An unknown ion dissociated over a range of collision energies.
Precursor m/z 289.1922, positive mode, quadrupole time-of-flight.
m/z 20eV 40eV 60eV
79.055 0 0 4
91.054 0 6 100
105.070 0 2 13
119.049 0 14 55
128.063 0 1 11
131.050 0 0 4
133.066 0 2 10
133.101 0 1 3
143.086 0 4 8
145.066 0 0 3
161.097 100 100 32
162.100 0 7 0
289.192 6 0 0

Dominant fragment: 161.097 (C11H13O+) at low energy, 91.054 (C7H7+) at high energy.
Adduct:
[M+H]+
Give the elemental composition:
C17H24N2O2
Structure, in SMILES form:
O=C(N)C1CCN(Cc2ccc3c(c2)CC(C)(C)O3)CC1
Identified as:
1-[(2,2-dimethyl-2,3-dihydro-1-benzofuran-5-yl)methyl]piperidine-4-carboxamide
